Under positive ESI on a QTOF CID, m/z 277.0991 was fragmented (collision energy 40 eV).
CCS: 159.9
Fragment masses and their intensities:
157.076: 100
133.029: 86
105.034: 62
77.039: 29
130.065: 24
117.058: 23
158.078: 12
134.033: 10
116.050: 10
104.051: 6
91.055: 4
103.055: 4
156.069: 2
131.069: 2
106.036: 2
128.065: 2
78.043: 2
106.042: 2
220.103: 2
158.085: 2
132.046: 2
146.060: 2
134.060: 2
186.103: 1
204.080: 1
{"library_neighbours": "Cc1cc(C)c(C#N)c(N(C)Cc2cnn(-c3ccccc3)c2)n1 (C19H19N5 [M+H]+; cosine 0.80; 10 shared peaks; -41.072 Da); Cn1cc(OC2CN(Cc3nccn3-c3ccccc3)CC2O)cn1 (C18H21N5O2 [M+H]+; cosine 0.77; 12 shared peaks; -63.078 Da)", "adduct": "[M+H-NH3]+", "formula": "C17H15N3O2", "fragments": "157.076 C10H9N2+, 133.029 C8H5O2+, 105.034 C7H5O+, 104.051 C7H6N+, 77.039 C6H5+", "smiles": "NC(=O)c1ccccc1OCc1ccn(-c2ccccc2)n1"}
